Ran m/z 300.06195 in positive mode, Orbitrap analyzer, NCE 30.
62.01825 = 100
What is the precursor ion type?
[M+H-H2O]+
Formulas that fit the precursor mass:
C20H9F2NO (+0.1 ppm), C15H15N3OS2 (-1.3 ppm), C7H17ClFN7S2 (-2.2 ppm), C15H7N7O2 (-2.8 ppm); 34 CHNOPSFCl formulas within 5 ppm
Give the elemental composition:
C15H15N3OS2
